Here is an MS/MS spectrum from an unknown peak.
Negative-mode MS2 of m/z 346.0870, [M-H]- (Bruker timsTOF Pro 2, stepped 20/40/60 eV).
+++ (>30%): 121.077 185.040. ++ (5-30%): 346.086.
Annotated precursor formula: C16H16N3O4S-. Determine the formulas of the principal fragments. 121.077 C7H9N2-. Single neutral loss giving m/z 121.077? C9H7NO4S. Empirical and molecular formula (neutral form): C16H17N3O4S. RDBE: 10. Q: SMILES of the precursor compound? Cn1nc(C2CC2)cc1S(=O)(=O)N1c2ccccc2CC1C(=O)O.
